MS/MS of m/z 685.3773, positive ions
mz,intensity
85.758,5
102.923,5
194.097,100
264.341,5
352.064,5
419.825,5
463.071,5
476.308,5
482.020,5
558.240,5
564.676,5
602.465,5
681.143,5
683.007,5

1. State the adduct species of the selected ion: [2M+H]+
2. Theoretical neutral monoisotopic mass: 342.1856
3. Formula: C19H23FN4O
4. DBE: 10
5. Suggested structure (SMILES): Fc1cccc(C2CN(Cc3nnc(C4CC4)n3C3CC3)CCO2)c1
6. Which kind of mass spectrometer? Bruker timsTOF Pro 2
7. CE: 60 eV
8. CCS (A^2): 240.2
